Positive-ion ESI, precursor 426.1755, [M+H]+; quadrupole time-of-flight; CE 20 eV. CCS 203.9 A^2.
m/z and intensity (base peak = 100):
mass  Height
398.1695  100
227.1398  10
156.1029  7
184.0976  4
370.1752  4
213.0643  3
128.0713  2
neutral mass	425.1675
precursor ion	C19H23F3N5O3+
fragments	184.0976 C9H14NO3+, 156.1029 C8H14NO2+
formula	C19H22F3N5O3
rdbe	10
groups	ester; amide; benzene ring; piperidine; trifluoromethyl
smiles	C(F)(F)(F)c1cccc(-c2nnn(C(C)C(=O)N3CCC(C(=O)OCC)CC3)n2)c1
